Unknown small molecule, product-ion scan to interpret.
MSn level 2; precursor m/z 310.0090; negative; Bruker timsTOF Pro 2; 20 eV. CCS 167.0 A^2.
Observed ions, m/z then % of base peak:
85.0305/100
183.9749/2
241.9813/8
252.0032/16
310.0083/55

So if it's [M-H]-, the molecule itself is 310.0090 + 1.0073 = 311.0163 Da.
Elemental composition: C13H14BrNO3, +1.8 ppm, RDBE 7.
Main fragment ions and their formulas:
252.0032 C11H11BrNO-, loss of C2H2O2
241.9813 C9H9BrNO2-, loss of C4H4O
85.0305 C4H5O2-, loss of C9H8BrNO
Assign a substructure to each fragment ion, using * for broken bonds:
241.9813 *OCC(=O)Nc1ccc(Br)c(C)c1
85.0305 *OC(=O)C1CC1
The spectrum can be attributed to [(4-bromo-3-methylphenyl)carbamoyl]methyl cyclopropanecarboxylate, C13H14BrNO3, c1(Br)ccc(NC(=O)COC(=O)C2CC2)cc1C.
